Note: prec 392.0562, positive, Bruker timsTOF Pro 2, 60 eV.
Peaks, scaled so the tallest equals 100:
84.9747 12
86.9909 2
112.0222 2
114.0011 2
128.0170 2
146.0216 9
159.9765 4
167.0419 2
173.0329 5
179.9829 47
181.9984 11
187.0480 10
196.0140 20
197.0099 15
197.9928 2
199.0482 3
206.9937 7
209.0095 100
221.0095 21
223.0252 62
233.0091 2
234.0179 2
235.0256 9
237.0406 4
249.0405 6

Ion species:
[M+H]+
Write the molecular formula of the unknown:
C14H13ClF3N5OS
Fragment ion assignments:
221.0095 C8H5ClF3N2+, 209.0095 C7H5ClF3N2+, 179.9829 C6H2ClF3N+
Deduced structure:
C(=O)(c1cnns1)N1CCCN(c2ncc(C(F)(F)F)cc2Cl)CC1
